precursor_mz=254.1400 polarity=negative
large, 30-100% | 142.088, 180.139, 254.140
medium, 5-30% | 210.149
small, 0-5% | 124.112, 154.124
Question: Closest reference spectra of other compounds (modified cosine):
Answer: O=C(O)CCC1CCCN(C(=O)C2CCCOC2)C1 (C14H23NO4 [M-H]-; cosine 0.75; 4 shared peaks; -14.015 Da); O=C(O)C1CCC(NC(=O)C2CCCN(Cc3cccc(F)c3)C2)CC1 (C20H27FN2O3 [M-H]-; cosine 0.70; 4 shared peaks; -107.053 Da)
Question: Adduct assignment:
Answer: [M-H]-
Question: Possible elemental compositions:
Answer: C13H21NO4 (+0.9 ppm), C10H22FNO5 (-3.6 ppm), C8H22ClN5O2 (+4.2 ppm), C14H17N5 (-4.4 ppm); 8 CHNOPSFCl formulas within 10 ppm
Question: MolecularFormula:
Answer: C13H21NO4
Question: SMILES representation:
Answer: CC1CCCN(C(=O)C2CCCOC2)C1C(=O)O
Question: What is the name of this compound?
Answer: 3-methyl-1-(oxane-3-carbonyl)piperidine-2-carboxylic acid
Question: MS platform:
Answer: Bruker timsTOF Pro 2
Question: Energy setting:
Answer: 20/40/60 eV combined
Question: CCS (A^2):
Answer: 162.2
